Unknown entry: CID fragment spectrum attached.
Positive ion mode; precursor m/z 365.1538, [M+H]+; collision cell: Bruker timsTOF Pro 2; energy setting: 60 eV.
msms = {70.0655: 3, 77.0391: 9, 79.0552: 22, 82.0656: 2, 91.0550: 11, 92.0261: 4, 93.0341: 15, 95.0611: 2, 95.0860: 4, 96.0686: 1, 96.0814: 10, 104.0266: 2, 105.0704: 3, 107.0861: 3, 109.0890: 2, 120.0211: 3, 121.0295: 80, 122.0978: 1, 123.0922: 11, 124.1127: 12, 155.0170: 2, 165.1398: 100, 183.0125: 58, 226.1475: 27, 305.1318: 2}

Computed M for [M+H]+: 365.1538 - 1.0073 = 364.1465
Mass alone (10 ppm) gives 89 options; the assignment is C18H24N2O4S, error +2.3 ppm, RDBE 8.
Explaining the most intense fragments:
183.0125 C8H7O3S+, loss of C10H18N2O
165.1398 C10H17N2+, loss of C8H8O4S
124.1127 C8H14N+, loss of C10H11NO4S
123.0922 C7H11N2+, loss of C11H14O4S
93.0341 C6H5O+, loss of C12H20N2O3S
91.0550 C7H7+, loss of C11H18N2O4S
79.0552 C6H7+, loss of C12H18N2O4S
Likely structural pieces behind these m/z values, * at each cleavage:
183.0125 *C(=O)c1ccc(S(C)(=O)=O)cc1
79.0552 *c1ccc(*)cc1
These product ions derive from CC(=O)N1CCCC1C1CCCN1C(=O)c1ccc(S(C)(=O)=O)cc1, molecular formula C18H24N2O4S.
